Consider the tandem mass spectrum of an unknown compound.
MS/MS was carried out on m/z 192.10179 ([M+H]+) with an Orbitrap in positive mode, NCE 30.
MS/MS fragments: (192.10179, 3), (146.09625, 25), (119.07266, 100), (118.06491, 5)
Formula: C11H13NO2
Smiles: CC(C(=O)O)N1CCc2ccccc21
